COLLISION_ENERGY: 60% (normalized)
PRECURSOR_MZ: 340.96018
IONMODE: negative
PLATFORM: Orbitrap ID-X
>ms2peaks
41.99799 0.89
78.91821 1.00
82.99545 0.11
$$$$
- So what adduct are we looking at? [M-H]-
- Which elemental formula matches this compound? C12H11BrN2O3S
- Identify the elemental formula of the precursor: C12H10BrN2O3S-
- MS2 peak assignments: 82.99545 C4H3S-; 78.91821 Br-; 41.99799 CNO-
- Structure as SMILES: O=C(NCCNC(=O)c1cccs1)c1ccc(Br)o1
- Can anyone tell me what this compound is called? 5-bromo-N-{2-[(2-thienylcarbonyl)amino]ethyl}-2-furamide
